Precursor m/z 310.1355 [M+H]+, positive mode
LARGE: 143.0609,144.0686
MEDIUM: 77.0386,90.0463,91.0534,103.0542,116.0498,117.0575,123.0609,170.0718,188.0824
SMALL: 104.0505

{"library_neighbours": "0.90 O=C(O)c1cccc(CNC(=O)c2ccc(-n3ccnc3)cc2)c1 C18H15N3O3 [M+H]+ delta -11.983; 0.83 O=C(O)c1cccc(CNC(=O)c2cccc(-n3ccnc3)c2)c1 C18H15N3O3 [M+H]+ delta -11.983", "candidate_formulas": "C18H16FN3O (+1.6 ppm), C12H18F3N3O3 (-5.8 ppm), C13H19N5O2S (+7.4 ppm), C11H21FN3O4P (+9.2 ppm), C15H20FN3OS (-9.3 ppm); 33 CHNOPSFCl formulas within 10 ppm", "formula": "C18H16FN3O", "precursor_ion": "C18H17FN3O+", "fragments": "188.0824 C10H10N3O+; 170.0718 C10H8N3+; 144.0686 C9H8N2+; 143.0609 C9H7N2+; 123.0609 C8H8F+; 117.0575 C8H7N+; 116.0498 C8H6N+; 77.0386 C6H5+", "smiles": "c1(F)ccc(CNC(=O)c2ccc(-n3ccnc3)cc2)cc1C", "instrument": "Bruker timsTOF Pro 2", "collision_energy": "60 eV", "ccs": "189.3"}
